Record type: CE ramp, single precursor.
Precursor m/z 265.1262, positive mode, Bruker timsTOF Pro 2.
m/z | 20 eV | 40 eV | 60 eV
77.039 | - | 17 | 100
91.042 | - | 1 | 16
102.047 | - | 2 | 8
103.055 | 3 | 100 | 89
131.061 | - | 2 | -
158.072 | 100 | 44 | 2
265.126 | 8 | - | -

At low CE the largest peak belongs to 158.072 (C9H8N3+); by high CE, 77.039 (C6H5+) is largest.
- Which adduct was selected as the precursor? [M+H]+
- Based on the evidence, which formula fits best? C13H14F2N4
- Give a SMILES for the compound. FC(F)C1CCN1Cc1cnn(-c2ccccc2)n1
